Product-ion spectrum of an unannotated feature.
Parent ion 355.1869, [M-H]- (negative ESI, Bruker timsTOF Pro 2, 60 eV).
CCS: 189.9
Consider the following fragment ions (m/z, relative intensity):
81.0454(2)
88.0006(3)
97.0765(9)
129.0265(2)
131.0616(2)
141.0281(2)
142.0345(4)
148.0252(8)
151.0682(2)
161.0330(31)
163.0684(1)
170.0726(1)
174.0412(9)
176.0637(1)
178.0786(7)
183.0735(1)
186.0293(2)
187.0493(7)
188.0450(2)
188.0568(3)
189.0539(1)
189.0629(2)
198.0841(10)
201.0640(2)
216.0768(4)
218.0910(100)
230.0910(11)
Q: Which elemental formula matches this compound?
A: C16H23F3N6
Q: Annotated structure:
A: CC(C)(C)n1ncnc1CN1CCCC(c2ncc(C(F)(F)F)[nH]2)C1
